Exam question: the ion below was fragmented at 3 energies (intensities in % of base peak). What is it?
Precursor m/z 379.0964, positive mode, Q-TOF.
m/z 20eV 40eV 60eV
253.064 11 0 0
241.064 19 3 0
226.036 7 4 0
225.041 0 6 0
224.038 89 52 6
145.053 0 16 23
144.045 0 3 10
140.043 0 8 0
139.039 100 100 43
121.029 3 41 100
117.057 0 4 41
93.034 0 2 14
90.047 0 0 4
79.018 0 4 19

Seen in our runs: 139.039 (C7H7O3+) tops the low-energy scan, 121.029 (C7H5O2+) tops the high-energy scan.
Precursor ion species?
[M+H]+
Base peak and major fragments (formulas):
253.064 C11H13N2O3S+, 241.064 C10H13N2O3S+, 224.038 C10H10NO3S+, 145.053 C9H7NO+, 139.039 C7H7O3+, 121.029 C7H5O2+, 117.057 C8H7N+, 93.034 C6H5O+
What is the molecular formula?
C17H18N2O6S
SMILES:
Cc1oc(CNC(=O)c2ccc3c(c2)CCN3S(C)(=O)=O)cc1C(=O)O
